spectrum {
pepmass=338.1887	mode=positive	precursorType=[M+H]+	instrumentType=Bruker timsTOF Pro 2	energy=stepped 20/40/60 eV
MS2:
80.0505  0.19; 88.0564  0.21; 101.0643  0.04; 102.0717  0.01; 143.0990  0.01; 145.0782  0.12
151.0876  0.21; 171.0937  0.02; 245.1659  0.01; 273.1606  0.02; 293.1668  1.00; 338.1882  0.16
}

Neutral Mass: 337.1802
Precursor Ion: C17H25FN3O3+
Fragments: 293.1668 C16H22FN2O2+; 145.0782 C6H10FN2O+; 88.0564 C4H7FN+
Neutral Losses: CH3NO (formamide (or NH3 + CO)) to 293.1668
Formula: C17H24FN3O3
Rdbe: 7
Groups: amide, tertiary amine, benzene ring, pyrrolidine
Smiles: Cc1cccc(C)c1OCCNC(=O)CN1CC(F)CC1C(N)=O
